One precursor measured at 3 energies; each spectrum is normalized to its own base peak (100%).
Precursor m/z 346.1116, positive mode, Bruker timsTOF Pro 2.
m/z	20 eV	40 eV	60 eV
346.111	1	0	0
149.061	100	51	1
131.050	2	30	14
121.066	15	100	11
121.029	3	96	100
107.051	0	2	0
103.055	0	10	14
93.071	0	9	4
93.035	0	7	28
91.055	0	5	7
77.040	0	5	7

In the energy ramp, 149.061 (C9H9O2+) starts as the base peak and 121.029 (C7H5O2+) ends as it.
Q: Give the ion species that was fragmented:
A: [M+H]+
Q: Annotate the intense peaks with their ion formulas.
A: 149.061 C9H9O2+; 131.050 C9H7O+; 121.066 C8H9O+; 121.029 C7H5O2+; 103.055 C8H7+; 93.035 C6H5O+
Q: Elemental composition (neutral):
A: C18H19NO4S
Q: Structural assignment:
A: CCOc1ccccc1C(=O)N1CCS(=O)(=O)c2ccccc2C1
Q: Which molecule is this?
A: 4-(2-ethoxybenzoyl)-2,3,4,5-tetrahydro-1lambda6,4-benzothiazepine-1,1-dione
